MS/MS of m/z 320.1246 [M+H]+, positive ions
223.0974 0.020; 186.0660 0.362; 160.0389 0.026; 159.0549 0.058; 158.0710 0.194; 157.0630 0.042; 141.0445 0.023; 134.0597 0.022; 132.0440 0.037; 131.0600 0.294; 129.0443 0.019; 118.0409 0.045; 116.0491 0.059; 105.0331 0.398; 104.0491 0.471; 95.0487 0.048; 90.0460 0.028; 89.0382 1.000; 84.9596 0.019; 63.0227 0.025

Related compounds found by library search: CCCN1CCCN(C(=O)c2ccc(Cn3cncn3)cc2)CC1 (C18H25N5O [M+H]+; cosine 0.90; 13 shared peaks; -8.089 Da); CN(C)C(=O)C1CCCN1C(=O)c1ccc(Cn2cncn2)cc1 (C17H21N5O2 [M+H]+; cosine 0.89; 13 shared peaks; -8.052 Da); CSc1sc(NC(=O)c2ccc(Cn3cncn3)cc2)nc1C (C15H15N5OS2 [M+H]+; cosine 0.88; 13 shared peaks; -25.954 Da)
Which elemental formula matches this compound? C16H13N7O
Signature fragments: 105.0331 = benzoyl
Structure, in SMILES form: O=C(Nc1ccnc2ccnn12)c1ccc(Cn2cncn2)cc1
Which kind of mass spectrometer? Orbitrap ID-X
Collision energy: 60% (normalized)
